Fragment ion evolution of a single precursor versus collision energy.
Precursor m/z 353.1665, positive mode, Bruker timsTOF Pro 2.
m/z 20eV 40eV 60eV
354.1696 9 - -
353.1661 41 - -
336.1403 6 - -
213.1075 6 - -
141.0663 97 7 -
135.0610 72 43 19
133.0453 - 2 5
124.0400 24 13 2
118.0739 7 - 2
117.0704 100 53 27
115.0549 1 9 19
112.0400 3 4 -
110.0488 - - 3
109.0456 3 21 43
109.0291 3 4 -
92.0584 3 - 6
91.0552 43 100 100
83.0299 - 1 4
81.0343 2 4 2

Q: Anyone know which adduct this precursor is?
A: [M+H]+
Q: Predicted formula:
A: C21H21FN2O2
Q: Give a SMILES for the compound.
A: C(CC(NC(=O)c1coc(CN)c1)c1ccccc1)c1cccc(F)c1
